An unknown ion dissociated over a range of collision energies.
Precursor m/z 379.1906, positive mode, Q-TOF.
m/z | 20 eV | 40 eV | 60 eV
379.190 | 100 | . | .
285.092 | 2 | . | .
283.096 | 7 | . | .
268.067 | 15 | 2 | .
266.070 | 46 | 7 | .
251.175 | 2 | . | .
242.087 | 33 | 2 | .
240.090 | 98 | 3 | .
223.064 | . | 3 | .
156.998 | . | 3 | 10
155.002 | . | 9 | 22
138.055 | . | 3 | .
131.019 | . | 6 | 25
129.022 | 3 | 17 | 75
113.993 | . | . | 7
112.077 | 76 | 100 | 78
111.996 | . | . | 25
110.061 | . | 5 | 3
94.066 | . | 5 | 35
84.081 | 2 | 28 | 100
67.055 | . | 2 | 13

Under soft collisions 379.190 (C19H28ClN4O2+) leads; under hard collisions 84.081 (C5H10N+) leads.
How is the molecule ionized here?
[M+H]+
What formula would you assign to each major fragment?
266.070 C12H13ClN3O2+, 240.090 C11H15ClN3O+, 155.002 C6H4ClN2O+, 129.022 C5H6ClN2+, 112.077 C6H10NO+, 111.996 C5H3ClN+, 94.066 C6H8N+, 84.081 C5H10N+
Molecular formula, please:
C19H27ClN4O2
Deduced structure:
CC1CCC(NC(=O)N2CCC(C(=O)Nc3ccc(Cl)cn3)CC2)CC1
Which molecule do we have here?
N4-(5-chloropyridin-2-yl)-N1-[(1r,4r)-4-methylcyclohexyl]piperidine-1,4-dicarboxamide
